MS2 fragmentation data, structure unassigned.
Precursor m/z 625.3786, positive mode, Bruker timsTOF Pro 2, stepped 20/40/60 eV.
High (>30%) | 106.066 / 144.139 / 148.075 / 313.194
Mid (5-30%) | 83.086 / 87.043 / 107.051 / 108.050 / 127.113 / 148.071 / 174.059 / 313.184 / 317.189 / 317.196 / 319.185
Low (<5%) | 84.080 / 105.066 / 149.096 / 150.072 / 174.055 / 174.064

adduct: [2M+H]+
formula: C19H24N2O2
name: N-{4-[({[4-(ethoxymethyl)phenyl]methyl}amino)methyl]phenyl}acetamide
smiles: CCOCc1ccc(CNCc2ccc(NC(C)=O)cc2)cc1
